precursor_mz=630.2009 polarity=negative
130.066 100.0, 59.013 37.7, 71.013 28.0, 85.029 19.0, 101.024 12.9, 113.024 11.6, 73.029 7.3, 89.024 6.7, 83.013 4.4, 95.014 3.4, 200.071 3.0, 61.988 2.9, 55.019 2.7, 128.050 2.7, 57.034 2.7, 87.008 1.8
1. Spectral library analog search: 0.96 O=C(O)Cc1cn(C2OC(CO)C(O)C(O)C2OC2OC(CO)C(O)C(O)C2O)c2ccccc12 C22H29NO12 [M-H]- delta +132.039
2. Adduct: [M-H]-
3. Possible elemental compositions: C27H39ClF5N3O2S2 (-1.7 ppm), C22H45ClF2N3O7PS2 (-1.8 ppm), C34H24F3N9O (+4.1 ppm), C25H39ClN7O6PS (-4.3 ppm), C27H37NO16 (-4.8 ppm); 400 CHNOPSFCl formulas within 5 ppm
4. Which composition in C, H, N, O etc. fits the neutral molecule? C27H37NO16
5. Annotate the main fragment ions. 130.066 C9H8N-; 101.024 C4H5O3-; 85.029 C4H5O2-; 71.013 C3H3O2-; 59.013 C2H3O2-
6. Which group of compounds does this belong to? Indolyl carboxylic acids and derivatives
7. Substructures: carboxylic acid; alcohol; glycoside; benzene ring; indole
8. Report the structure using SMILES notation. O=C(O)Cc1cn(C2OCC(OC3OC(CO)C(O)C(O)C3O)C(O)C2OC2OC(CO)C(O)C(O)C2O)c2ccccc12
9. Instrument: Orbitrap ID-X
10. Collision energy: 60% (normalized)
